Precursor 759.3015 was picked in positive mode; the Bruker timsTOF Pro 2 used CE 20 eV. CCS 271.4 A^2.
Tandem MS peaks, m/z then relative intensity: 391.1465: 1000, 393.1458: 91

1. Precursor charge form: [2M+Na]+
2. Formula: C21H24N2O2S
